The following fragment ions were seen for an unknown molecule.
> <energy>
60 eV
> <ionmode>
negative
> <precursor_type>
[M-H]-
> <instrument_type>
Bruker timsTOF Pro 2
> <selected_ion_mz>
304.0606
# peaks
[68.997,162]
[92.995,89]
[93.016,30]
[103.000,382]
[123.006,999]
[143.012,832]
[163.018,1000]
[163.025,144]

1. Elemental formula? C13H11F4NO3
2. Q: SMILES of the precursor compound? O=C(O)C1CCN(C(=O)c2ccc(F)cc2C(F)(F)F)C1
